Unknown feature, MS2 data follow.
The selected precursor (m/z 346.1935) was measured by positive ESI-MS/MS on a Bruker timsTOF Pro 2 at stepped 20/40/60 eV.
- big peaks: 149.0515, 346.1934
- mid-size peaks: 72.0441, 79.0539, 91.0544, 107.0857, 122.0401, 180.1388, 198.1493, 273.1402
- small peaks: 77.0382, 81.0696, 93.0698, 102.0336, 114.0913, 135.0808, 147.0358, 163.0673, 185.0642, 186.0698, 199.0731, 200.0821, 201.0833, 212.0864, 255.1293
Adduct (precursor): [M+H]+
Determine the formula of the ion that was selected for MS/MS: C19H25FN3O2+
Exercise: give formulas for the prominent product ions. 273.1402 C16H18FN2O+; 198.1493 C11H20NO2+; 180.1388 C11H18NO+; 149.0515 C8H6FN2+; 72.0441 C3H6NO+
Elemental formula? C19H24FN3O2
Annotated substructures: amide, aniline nitrogen, nitrile, benzene ring, piperidine, aryl fluoride
2D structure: CN(C)C(=O)C1CCC(C2CCN(c3cccc(F)c3C#N)CC2)O1
